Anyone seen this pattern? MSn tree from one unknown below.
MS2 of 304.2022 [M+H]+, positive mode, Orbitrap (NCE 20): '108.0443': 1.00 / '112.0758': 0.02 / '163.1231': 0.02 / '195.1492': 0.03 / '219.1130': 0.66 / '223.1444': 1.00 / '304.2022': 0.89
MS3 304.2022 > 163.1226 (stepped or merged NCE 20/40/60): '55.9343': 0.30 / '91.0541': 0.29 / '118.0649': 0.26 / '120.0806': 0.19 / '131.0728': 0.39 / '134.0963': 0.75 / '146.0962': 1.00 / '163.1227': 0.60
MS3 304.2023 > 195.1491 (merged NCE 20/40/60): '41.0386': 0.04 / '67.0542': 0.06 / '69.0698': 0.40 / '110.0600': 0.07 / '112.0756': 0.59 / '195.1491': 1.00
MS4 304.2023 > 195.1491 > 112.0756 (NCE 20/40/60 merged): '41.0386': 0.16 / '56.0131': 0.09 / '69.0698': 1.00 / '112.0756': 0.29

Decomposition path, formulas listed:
C17H26N3O2+ -(C7H11NO2)-> C10H15N2+
C17H26N3O2+ -(C6H7NO)-> C11H19N2O+ -(C5H9N)-> C6H10NO+
Proposed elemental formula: C17H25N3O2. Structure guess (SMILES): Cn1cccc1C(=O)N1CCC(C(=O)N2CCCCC2)CC1.
